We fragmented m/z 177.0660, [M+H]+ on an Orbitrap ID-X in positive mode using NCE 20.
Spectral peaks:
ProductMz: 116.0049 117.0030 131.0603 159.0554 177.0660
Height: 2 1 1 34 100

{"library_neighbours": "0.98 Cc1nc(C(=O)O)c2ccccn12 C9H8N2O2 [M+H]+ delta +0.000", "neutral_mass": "176.0586", "candidate_formulas": "C9H8N2O2 (+0.8 ppm)", "formula": "C9H8N2O2", "fragments": "159.0554 C9H7N2O+", "smiles": "Cc1cc(C(=O)O)c2[nH]ncc2c1", "name": "5-methyl-1H-indazole-7-carboxylic acid"}
